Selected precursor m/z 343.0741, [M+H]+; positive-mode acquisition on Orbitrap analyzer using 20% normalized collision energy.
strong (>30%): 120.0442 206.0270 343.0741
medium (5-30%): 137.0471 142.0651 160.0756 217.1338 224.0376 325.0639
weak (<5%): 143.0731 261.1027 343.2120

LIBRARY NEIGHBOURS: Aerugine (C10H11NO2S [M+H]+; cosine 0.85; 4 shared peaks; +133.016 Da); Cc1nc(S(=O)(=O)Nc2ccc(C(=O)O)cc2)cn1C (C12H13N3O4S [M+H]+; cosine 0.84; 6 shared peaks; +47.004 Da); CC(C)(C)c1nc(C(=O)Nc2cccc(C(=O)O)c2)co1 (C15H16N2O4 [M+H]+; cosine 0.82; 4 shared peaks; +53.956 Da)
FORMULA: C17H14N2O4S
FRAGMENTS: 325.0639 C17H13N2O3S+, 206.0270 C10H8NO2S+, 120.0442 C7H6NO+
GROUPS: carboxylic acid; aniline nitrogen; sulfonamide; benzene ring; pyridine
SMILES: Cc1cc(S(=O)(=O)Nc2cccc(C(=O)O)c2)c2ncccc2c1
